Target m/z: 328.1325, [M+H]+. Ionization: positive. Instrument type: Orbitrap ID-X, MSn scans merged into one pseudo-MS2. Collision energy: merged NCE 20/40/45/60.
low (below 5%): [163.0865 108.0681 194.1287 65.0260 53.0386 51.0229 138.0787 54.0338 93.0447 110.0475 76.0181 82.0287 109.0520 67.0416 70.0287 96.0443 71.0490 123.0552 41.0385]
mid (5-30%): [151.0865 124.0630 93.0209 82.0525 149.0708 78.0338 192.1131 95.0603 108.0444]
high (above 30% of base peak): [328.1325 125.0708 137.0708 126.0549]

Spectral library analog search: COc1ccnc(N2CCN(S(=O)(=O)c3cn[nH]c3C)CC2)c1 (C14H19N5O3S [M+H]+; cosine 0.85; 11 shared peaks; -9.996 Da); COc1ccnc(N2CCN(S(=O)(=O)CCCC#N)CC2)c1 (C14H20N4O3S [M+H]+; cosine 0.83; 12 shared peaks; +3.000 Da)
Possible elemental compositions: C14H21N3O4S (-0.2 ppm), C12H15F2N7O2 (-0.9 ppm), C14H18F5NO2 (-1.7 ppm); 23 CHNOPSFCl formulas within 5 ppm
Which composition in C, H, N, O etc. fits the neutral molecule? C14H21N3O4S
Fragmentation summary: 151.0865 C8H11N2O+, 149.0708 C8H9N2O+, 137.0708 C7H9N2O+, 125.0708 C6H9N2O+, 124.0630 C6H8N2O+, 93.0209 C5H3NO+, 82.0525 C4H6N2+, 78.0338 C5H4N+
Deduced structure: COc1ccnc(N2CCN(S(=O)(=O)C3CCOC3)CC2)c1
